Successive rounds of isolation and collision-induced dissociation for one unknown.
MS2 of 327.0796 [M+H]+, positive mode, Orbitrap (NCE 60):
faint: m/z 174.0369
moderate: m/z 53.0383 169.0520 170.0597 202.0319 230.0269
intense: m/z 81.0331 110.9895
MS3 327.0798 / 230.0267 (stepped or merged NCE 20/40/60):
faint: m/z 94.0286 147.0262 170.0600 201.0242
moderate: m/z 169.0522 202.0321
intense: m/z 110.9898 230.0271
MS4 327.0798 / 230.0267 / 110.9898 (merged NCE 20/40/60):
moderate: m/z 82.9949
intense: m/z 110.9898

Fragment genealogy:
C17H15N2O3S+, minus C5H7NO gives C12H8NO2S+, minus C7H5NO gives C5H3OS+
Elemental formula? C17H14N2O3S
Structure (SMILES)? O=C(NCc1ccco1)c1cccc(NC(=O)c2cccs2)c1
